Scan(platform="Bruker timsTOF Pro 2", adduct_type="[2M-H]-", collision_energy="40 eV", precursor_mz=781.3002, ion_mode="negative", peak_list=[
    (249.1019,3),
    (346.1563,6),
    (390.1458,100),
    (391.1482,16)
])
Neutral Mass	391.1532
Precursor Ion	C44H41N6O8-
Fragments	390.1458 C22H20N3O4-, 346.1563 C21H20N3O2-, 249.1019 C16H13N2O-
Formula	C22H21N3O4
Rdbe	14
Groups	carboxylic acid, amide, methoxy, benzene ring, pyrrolidine, pyrazole
Smiles	COc1cccc(-c2nn(-c3ccccc3)cc2C(=O)N2CCC(C(=O)O)C2)c1
Name	1-[3-(3-methoxyphenyl)-1-phenyl-1H-pyrazole-4-carbonyl]pyrrolidine-3-carboxylic acid
